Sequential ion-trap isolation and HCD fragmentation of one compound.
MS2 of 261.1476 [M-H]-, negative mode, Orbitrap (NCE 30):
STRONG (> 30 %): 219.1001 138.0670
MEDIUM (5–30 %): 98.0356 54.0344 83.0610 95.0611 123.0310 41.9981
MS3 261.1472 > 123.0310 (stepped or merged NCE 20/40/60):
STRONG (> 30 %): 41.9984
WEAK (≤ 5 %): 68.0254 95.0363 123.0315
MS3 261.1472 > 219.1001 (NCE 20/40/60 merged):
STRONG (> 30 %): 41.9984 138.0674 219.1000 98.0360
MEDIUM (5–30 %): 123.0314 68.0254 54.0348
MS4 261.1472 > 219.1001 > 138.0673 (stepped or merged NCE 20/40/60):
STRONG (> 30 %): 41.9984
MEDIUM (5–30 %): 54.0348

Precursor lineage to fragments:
C12H17N6O- -(C8H14N2)-> C4H3N4O-
C12H17N6O- -(C3H6)-> C9H11N6O- -(C3H3N3)-> C6H8N3O-
- Molecular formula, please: C12H18N6O
- Connectivity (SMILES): Cc1cc(C(=O)NCc2nncn2C(C)C)n(C)n1
